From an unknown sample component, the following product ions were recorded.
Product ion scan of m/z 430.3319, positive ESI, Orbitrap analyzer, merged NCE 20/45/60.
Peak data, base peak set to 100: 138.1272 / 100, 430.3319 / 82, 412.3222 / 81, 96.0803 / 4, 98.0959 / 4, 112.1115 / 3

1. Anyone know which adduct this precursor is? [M+H]+
2. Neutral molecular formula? C27H43NO3
3. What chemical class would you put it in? Steroidal alkaloids
4. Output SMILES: CC1CCC2N(C1)CC1C3CC4C(CC(=O)C5CC(O)CCC54C)C3CCC1C2(C)O
5. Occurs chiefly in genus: Fritillaria
